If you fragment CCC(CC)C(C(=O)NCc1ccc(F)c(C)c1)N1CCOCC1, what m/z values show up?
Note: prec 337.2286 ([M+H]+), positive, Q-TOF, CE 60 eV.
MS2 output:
MAJOR:
126.092 / 170.154
MODERATE:
100.076 / 141.115 / 123.061 / 142.123 / 88.076
MINOR:
112.076
CCS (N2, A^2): 184.7
